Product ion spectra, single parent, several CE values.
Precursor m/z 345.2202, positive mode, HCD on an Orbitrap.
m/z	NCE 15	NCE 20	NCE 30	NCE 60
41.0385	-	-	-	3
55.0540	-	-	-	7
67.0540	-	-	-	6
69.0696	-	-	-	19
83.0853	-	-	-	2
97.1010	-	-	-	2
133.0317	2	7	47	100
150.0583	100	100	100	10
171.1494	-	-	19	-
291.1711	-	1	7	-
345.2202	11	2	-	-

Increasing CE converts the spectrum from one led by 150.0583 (C5H12NO2S+) to one led by 133.0317 (C5H9O2S+).
Adduct	[M+H]+
Fragments	171.1494 C9H19N2O+, 150.0583 C5H12NO2S+, 133.0317 C5H9O2S+, 69.0696 C5H9+
Formula	C17H32N2O3S
Smiles	CCCCC1CCC(CNC(=O)NCC2CCS(=O)(=O)C2)CC1
